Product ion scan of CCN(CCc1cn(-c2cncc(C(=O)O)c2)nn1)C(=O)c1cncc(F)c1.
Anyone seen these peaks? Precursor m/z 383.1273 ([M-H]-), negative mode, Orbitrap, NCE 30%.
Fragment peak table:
+++ (above 30% of base peak)	93.0453	96.0249 [C5H3FN-]	167.0618	284.1198
++ (5-30%)	117.0453 [C7H5N2-]	143.0609 [C9H7N2-]	214.0979	220.0873	261.0773	262.1103	263.0931	281.0838	291.1245	311.1308
+ (below 5%)	112.0763	137.0715	163.0670 [C9H8FN2-]	171.0921	213.0826	240.0936
